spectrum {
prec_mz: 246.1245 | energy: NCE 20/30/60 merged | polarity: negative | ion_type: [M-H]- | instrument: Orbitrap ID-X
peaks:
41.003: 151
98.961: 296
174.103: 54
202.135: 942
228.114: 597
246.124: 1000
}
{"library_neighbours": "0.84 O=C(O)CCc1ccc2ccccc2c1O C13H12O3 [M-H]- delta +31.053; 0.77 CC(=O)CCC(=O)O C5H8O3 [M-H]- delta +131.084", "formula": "C13H17N3O2", "groups": "carboxylic acid; pyridine; pyrazole", "smiles": "Cc1nc2c(c(C)nn2C)c(C)c1CCC(=O)O", "name": "3-{tetramethyl-1H-pyrazolo[3,4-b]pyridin-5-yl}propanoic acid"}
